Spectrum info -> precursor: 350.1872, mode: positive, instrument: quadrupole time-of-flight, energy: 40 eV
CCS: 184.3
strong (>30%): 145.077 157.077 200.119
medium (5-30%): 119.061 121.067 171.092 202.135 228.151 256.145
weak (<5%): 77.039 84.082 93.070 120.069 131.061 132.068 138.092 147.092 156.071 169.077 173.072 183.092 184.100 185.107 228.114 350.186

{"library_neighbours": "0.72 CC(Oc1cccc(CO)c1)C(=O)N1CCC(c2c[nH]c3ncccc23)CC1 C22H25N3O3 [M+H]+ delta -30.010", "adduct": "[M+H]+", "candidate_formulas": "C21H23N3O2 (+2.6 ppm), C13H27N5O4S (+4.4 ppm), C15H28ClN3O4 (+8.8 ppm); 38 CHNOPSFCl formulas within 10 ppm", "formula": "C21H23N3O2", "diagnostic_ions": "84.082 = tetrahydropyridinium (piperidine type)", "groups": "amide, benzene ring, pyridine, piperidine", "smiles": "CC(Oc1ccccc1)C(=O)N1CCC(c2c[nH]c3ncccc23)CC1"}
